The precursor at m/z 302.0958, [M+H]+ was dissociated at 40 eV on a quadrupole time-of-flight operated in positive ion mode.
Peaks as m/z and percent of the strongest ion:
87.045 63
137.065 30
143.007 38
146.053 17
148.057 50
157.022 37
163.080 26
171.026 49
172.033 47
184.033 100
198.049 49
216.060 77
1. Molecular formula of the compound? C14H17ClFNO3
2. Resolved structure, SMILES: O=C(O)CCCN1CCOC(c2ccc(F)c(Cl)c2)C1
